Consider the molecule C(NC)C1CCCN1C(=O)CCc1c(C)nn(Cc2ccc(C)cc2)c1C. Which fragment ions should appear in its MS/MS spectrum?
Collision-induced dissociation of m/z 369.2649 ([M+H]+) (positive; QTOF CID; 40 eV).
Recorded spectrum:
234.161:6[C13H20N3O+] 213.140:70[C14H17N2+] 126.092:8[C7H12NO+] 109.077:13[C6H9N2+] 105.071:100[C8H9+] 84.082:3[C5H10N+] 79.056:3[C6H7+] 77.040:3[C6H5+]
CCS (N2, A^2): 180.6
